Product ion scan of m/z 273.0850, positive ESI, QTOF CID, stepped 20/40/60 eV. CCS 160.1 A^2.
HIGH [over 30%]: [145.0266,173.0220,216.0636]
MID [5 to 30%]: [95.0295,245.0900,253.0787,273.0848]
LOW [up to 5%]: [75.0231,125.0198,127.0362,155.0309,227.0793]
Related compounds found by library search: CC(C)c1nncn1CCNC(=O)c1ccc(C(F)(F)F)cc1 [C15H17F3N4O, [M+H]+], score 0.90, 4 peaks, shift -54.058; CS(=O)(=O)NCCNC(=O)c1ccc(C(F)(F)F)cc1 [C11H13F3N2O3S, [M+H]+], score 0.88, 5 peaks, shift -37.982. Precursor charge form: [M+H]+. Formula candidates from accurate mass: C12H11F3N2O2 (+1.7 ppm), C9H13ClN6O2 (-4.1 ppm), C14H18ClFS (-9.0 ppm); 31 CHNOPSFCl formulas within 10 ppm. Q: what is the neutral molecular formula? C12H11F3N2O2. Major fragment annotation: 253.0787 C12H11F2N2O2+, 245.0900 C11H12F3N2O+, 216.0636 C10H9F3NO+, 173.0220 C8H4F3O+, 145.0266 C7H4F3+. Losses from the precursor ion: FH (hydrogen fluoride) to 253.0787; CO (carbon monoxide) to 245.0900. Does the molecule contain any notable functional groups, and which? amide; lactam; benzene ring; piperazine; trifluoromethyl. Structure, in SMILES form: O=C1CN(C(=O)c2cccc(C(F)(F)F)c2)CCN1. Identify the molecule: 4-[3-(trifluoromethyl)benzoyl]piperazin-2-one.
